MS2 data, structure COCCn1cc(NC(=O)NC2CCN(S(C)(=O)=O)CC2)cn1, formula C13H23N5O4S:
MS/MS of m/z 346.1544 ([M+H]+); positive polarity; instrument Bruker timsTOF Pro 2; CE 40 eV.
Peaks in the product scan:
81.0456, 3 <C4H5N2+>
82.0655, 5 <C5H8N+>
83.0609, 10 <C4H7N2+>
83.0735, 10 <C5H9N+>
84.0811, 87 <C5H10N+>
93.0452, 3 <C5H5N2+>
108.0118, 42 <C2H6NO2S+>
109.0403, 7 <C5H5N2O+>
110.0071, 2 <C5H4NS+>
110.0719, 9 <C5H8N3+>
136.0513, 50 <C6H6N3O+>
140.0821, 10 <C6H10N3O+>
142.0979, 49 <C6H12N3O+>
162.0588, 100 <C6H12NO2S+>
164.0551, 7
168.0774, 61 <C7H10N3O2+>
179.0852, 4 <C6H15N2O2S+>
185.1033, 3 <C7H13N4O2+>
